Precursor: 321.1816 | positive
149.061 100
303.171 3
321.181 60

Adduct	[M+H]+
Formula	C17H24N2O4
Precursor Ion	C17H25N2O4+
Fragments	149.061 C9H9O2+
Smiles	CNC(=O)CC1(O)CCCN(Cc2ccc3c(c2)OCCO3)C1
Name	2-{1-[(2,3-dihydro-1,4-benzodioxin-6-yl)methyl]-3-hydroxypiperidin-3-yl}-N-methylacetamide
Instrument	Bruker timsTOF Pro 2
Collision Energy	20 eV
